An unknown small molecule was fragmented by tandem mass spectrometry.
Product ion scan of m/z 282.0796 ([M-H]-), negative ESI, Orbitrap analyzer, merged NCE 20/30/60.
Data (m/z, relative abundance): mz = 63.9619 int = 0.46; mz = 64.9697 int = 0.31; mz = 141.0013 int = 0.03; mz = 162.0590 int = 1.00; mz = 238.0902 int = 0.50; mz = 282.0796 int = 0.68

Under [M-H]-, neutral M equals 282.0796 + 1.0073 = 283.0869 Da.
Elemental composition C13H17NO4S (-3.4 ppm, RDBE 6), picked from 13 formulas within 5 ppm.
MS2 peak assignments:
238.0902 C12H16NO2S-, loss of carbon dioxide (CO2)
162.0590 C6H12NO2S-, loss of C7H4O2
141.0013 C6H5O2S-, loss of C7H11NO2
64.9697 HO2S-, loss of C13H15NO2
63.9619 O2S-, loss of C13H16NO2
Pieces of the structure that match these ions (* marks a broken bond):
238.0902 *c1cccc(S(=O)(=O)N2CCCCCC2)c1
162.0590 *S(=O)(=O)N1CCCCCC1
141.0013 *c1cccc(S(*)(=O)=O)c1
The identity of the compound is c1c(C(=O)O)cccc1S(=O)(=O)N1CCCCCC1, formula C13H17NO4S.
